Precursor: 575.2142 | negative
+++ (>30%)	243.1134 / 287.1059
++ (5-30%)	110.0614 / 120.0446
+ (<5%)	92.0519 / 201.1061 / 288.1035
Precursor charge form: [2M-H]-. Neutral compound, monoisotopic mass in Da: 288.1110. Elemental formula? C15H16N2O4. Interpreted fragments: 243.1134 C14H15N2O2-; 120.0446 C7H6NO-; 110.0614 C6H8NO-. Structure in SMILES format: Cc1noc(C)c1CCNC(=O)c1cccc(C(=O)O)c1. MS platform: Bruker timsTOF Pro 2. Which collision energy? 40 eV. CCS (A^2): 240.8.
